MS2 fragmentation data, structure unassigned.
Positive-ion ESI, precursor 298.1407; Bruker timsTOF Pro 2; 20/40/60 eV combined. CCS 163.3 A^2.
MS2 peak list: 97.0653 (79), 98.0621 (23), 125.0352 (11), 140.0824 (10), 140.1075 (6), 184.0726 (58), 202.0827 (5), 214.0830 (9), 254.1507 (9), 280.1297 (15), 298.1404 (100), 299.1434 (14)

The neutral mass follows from [M+H]+ as 298.1407 - 1.0073 = 297.1334 Da.
Candidates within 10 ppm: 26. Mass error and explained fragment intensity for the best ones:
C12H25FNO2PS +2.2 ppm, 76%
C13H19N3O5 +3.2 ppm, 85%
C11H21F2N3O2S +3.9 ppm, 80%
C8H20ClN7O3 +6.1 ppm, 52%
C14H20FN3OS +7.8 ppm, 76%
C13H19N3O5 (+3.2 ppm, RDBE 6) gives the best fit to the product ions.
Main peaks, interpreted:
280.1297 C13H18N3O4+, loss of water (H2O)
254.1507 C12H20N3O3+, loss of CO2
184.0726 C7H10N3O3+, loss of C6H10O2
140.0824 C6H10N3O+, loss of C7H10O4
125.0352 C5H5N2O2+, loss of C8H15NO3
98.0621 C5H8NO+, loss of C8H12N2O4
97.0653 C6H9O+, loss of C7H11N3O4
Annotated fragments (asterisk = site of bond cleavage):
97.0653 *CC(*)C1CCCO1
It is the C13H19N3O5 compound drawn as O1CCCC1C1CN(C(=O)Cn2nc(C)oc2=O)CCO1.
